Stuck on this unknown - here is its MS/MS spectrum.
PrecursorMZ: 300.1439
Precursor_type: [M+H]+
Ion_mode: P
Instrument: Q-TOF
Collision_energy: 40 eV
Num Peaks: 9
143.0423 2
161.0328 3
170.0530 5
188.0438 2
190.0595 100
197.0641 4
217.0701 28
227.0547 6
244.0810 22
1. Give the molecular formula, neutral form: C13H16F3N5
2. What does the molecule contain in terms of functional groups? aniline nitrogen; pyrazole; pyrimidine; trifluoromethyl
3. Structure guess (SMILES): Cc1cc(C(F)(F)F)nc(Nc2cnn(C(C)(C)C)c2)n1
